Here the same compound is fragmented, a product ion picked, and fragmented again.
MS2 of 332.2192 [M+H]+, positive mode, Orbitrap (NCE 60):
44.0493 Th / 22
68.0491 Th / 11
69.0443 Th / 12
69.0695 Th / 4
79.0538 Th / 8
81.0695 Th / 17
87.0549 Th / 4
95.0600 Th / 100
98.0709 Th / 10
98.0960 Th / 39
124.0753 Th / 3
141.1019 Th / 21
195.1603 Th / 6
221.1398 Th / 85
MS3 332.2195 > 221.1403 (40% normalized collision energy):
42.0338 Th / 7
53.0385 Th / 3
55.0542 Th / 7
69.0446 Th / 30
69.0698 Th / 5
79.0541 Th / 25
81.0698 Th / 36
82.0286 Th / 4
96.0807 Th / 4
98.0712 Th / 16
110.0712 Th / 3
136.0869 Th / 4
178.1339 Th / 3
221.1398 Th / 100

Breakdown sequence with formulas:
C16H26N7O+ -(C5H9N3)-> C11H17N4O+
Question: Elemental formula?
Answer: C16H25N7O
Question: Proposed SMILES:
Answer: Cc1nc(C)n(CC2CCCN(C(=O)NC(C)c3cn[nH]c3)C2)n1
